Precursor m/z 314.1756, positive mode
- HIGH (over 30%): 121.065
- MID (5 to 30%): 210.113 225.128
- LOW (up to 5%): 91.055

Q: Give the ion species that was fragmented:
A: [M+H]+
Q: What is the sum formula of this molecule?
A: C19H23NO3
Q: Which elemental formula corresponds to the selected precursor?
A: C19H24NO3+
Q: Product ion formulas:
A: 210.113 C11H16NO3+, 121.065 C8H9O+
Q: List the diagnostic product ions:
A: 91.055 = benzyl/tropylium
Q: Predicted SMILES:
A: COc1cccc(COC(C)C(=O)NC(C)c2ccccc2)c1
Q: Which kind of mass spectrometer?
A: Bruker timsTOF Pro 2
Q: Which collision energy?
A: 20 eV
Q: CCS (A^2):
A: 171.8
